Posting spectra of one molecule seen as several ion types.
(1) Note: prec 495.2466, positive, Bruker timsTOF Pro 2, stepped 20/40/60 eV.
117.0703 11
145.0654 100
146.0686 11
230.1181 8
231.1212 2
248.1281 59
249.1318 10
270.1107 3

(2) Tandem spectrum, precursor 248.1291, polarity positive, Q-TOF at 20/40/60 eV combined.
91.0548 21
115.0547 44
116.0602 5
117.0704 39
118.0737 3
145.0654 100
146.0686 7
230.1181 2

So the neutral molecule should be 247.1197 from 495.2466 as [2M+H]+; 247.1218 from 248.1291 as [M+H]+.
Formula	C14H17NO3
Fragments	from the [2M+H]+ precursor, 248.1281 C14H18NO3+, 230.1181 C14H16NO2+, 145.0654 C10H9O+, 117.0703 C9H9+
Smiles	c1cc2c(c(C(=O)NCC(C)C(=O)O)c1)CCC2
